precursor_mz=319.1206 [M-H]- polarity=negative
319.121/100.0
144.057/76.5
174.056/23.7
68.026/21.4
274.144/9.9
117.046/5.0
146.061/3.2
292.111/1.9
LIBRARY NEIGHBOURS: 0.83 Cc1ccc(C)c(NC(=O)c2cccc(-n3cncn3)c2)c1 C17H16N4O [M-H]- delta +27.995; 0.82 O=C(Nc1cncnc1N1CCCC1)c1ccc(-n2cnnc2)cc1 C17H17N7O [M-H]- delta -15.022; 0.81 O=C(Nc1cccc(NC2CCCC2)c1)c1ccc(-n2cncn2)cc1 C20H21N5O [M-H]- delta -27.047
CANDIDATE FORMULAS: C15H25FO2S2 (-0.4 ppm), C10H18ClFN8O (+0.8 ppm), C18H16N4O2 (+1.7 ppm); 52 CHNOPSFCl formulas within 10 ppm
FORMULA: C18H16N4O2
FRAGMENTS: 174.056 C10H8NO2-; 146.061 C9H8NO-; 144.057 C8H6N3-; 68.026 C2H2N3-
RDBE: 13
GROUPS: amide; phenol; benzene ring
SMILES: O=C(c1ccc(-n2cnnc2)cc1)N1CCCc2cccc(O)c21
INSTRUMENT: Bruker timsTOF Pro 2
COLLISION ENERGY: stepped 20/40/60 eV
CCS: 176.9
